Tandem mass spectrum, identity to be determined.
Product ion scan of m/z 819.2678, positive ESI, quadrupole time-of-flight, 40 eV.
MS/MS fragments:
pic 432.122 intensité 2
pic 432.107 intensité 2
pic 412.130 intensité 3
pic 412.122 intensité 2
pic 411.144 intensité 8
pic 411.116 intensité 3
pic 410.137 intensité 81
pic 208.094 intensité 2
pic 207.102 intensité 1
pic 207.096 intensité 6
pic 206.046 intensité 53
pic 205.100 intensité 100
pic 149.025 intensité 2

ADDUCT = [2M+H]+
FORMULA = C18H23N3O6S
GROUPS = amide; sulfone; tertiary amine; benzene ring; piperazine
SMILES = O=C(NCC(=O)N1CCN(C2CCS(=O)(=O)C2)CC1)c1ccc2c(c1)OCO2
